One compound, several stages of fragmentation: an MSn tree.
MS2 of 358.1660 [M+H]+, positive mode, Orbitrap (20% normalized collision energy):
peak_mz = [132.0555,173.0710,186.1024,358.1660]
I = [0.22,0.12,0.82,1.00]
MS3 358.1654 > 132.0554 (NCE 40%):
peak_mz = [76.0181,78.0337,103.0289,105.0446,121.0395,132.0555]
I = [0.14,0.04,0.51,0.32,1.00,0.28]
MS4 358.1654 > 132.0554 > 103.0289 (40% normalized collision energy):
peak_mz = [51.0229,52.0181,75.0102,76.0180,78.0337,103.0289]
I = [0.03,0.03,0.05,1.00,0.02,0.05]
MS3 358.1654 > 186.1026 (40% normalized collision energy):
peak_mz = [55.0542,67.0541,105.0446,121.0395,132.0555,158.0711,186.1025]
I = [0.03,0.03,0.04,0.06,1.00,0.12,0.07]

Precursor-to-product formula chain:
C21H20N5O+ -(C14H14N2O)-> C7H6N3+ -(CH3N)-> C6H3N2+
C21H20N5O+ -(C10H8N2O)-> C11H12N3+
FORMULA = C21H19N5O
SMILES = n1(C2CCN(c3cc(C#N)ccn3)CC2)nc(-c2ccccc2)ccc1=O
